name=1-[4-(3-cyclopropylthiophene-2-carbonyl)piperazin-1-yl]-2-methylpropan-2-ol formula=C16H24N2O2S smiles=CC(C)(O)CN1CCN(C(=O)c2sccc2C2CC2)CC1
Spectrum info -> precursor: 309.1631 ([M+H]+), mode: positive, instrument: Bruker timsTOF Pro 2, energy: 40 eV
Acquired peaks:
1) 123.027: 1.00 C7H7S+
2) 151.022: 0.15 C8H7OS+
3) 79.054: 0.07 C6H7+
4) 153.038: 0.04 C8H9OS+
5) 77.039: 0.03
6) 135.026: 0.02 C8H7S+
